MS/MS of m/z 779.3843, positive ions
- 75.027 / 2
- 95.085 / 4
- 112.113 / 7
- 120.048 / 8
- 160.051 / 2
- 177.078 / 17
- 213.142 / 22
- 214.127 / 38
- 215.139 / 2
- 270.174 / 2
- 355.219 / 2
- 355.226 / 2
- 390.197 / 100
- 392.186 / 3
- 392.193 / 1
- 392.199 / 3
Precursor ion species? [2M+H]+
Which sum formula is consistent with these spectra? C19H27N5O2S
Which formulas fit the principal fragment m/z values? 214.127 C11H20NOS+, 177.078 C8H9N4O+, 120.048 C4H10NOS+
Structure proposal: c1nc2c(cc1C(=O)NCC1(NC(=O)C(C)SC)CCCCC1)ncn2C
MS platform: Bruker timsTOF Pro 2
CE: stepped 20/40/60 eV
Collision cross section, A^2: 272.5
